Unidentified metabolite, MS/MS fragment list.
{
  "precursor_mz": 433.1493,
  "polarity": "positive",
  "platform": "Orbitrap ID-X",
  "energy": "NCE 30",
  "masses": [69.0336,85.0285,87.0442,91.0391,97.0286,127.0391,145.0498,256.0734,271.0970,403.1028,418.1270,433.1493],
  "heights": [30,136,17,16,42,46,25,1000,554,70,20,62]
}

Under [M+H]+, neutral M equals 433.1493 - 1.0073 = 432.1420 Da.
The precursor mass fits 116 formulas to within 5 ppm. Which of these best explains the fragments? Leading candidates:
C22H24O9 0.0 ppm, 100%
C18H20F4N4O4 -0.1 ppm, 100%
C16H17FN10O4 +0.5 ppm, 100%
Rather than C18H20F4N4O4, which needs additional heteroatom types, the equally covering C22H24O9 is selected (0.0 ppm, RDBE 11).
MS2 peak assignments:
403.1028 C20H19O9+, loss of C2H6
271.0970 C16H15O4+, loss of an anhydrohexose (C6H10O5)
256.0734 C15H12O4+, loss of C7H13O5
127.0391 C6H7O3+, loss of C16H18O6
85.0285 C4H5O2+, loss of C18H20O7
Cleavage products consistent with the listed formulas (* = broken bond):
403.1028 *Oc1c(O)ccc2c1C(=O)c1c(O)cc(*)cc1C2C1OC(CO)C(O)C(O)C1O
271.0970 *C1c2cc(C)cc(O)c2C(=O)c2c1ccc(O)c2OC
256.0734 *c1cc(C)cc(O)c1C(=O)c1c(*)ccc(O)c1OC
NP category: Polyketides / Polycyclic aromatic polyketides
Record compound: Homonataloin B [C22H24O9] c1c(C)cc2c(c1O)C(=O)c1c(ccc(O)c1OC)C2C1OC(CO)C(O)C(O)C1O
